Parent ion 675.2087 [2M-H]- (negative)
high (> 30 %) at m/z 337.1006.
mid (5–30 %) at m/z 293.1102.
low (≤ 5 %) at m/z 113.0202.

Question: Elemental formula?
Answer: C16H16F2N2O4
Question: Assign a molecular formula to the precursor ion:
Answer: C32H31F4N4O8-
Question: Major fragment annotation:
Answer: 337.1006 C16H15F2N2O4-
Question: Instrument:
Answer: Bruker timsTOF Pro 2
Question: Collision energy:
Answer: 20 eV
Question: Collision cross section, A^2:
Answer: 238.8
